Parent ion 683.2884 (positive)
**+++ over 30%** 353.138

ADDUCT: [2M+Na]+
NEUTRAL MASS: 330.1492
FORMULA: C17H19FN4O2
PRECURSOR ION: C34H38F2N8NaO4+
FRAGMENTS: 353.138 C17H19FN4NaO2+
RDBE: 10
INSTRUMENT: Bruker timsTOF Pro 2
COLLISION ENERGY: 40 eV
CCS: 255.0
